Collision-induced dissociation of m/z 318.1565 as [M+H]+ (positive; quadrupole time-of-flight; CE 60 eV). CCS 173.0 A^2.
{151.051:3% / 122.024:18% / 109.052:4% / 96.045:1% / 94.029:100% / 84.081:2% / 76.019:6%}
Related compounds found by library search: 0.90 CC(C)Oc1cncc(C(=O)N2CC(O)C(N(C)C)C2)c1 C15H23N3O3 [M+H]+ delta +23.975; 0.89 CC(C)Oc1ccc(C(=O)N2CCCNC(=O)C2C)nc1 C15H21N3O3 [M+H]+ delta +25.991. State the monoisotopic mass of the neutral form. 317.1488. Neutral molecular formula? C15H19N5O3. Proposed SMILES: CN(C)c1noc(C2CCCN(C(=O)c3cncc(O)c3)C2)n1.
